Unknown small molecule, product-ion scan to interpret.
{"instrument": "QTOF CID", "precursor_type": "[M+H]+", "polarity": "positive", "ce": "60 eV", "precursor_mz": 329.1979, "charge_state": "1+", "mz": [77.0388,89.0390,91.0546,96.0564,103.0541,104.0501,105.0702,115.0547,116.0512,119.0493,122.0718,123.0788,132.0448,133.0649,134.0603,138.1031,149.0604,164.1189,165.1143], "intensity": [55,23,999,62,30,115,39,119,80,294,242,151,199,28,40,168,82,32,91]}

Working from [M+H]+: M = 329.1979 - 1.0073 = 328.1906 Da.
For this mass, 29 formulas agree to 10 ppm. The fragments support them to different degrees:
C18H24N4O2 +2.1 ppm, 97%
C13H25ClN8 +4.7 ppm, 93%
C11H21FN10O +6.8 ppm, 97%
Rather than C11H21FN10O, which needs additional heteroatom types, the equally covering C18H24N4O2 is selected (+2.1 ppm, RDBE 9).
MS2 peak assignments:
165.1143 C8H13N4+, loss of C10H12O2
138.1031 C7H12N3+, loss of C11H13NO2
132.0448 C8H6NO+, loss of C10H19N3O
122.0718 C6H8N3+, loss of C12H17NO2
119.0493 C8H7O+, loss of C10H18N4O
104.0501 C7H6N+, loss of C11H19N3O2
91.0546 C7H7+, loss of C11H18N4O2; benzyl/tropylium
Structure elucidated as COCc1ccccc1C(=O)N1CCn2c(C(C)C)nnc2C1C; its formula is C18H24N4O2.
